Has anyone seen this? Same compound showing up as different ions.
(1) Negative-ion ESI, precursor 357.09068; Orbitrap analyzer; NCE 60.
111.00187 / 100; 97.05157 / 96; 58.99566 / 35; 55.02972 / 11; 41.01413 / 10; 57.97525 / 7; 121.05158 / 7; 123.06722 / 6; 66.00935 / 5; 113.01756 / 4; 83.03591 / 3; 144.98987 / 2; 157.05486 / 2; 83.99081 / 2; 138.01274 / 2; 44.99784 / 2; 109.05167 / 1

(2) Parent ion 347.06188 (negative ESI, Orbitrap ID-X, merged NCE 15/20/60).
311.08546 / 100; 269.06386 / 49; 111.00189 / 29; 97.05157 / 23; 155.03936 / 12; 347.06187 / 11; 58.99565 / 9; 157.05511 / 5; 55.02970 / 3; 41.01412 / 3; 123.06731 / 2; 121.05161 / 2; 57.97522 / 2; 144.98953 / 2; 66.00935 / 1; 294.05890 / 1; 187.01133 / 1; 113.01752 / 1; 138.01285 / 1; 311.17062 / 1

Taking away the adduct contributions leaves 312.0925 from 357.09068 as [M+HCOO]-, 312.0925 from 347.06188 as [M+Cl]-.
Q: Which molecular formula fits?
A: C10H16N8S2
Q: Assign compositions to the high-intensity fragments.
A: from the [M+HCOO]- precursor, 111.00187 C4H3N2S-, 97.05157 C3H5N4-, 58.99566 C2H3S-, 55.02972 C2H3N2-, 41.01413 CHN2-
Q: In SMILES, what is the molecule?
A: CN=C(NC#N)NCCSCc1csc(N=C(N)N)n1
Q: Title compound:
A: Tiotidine
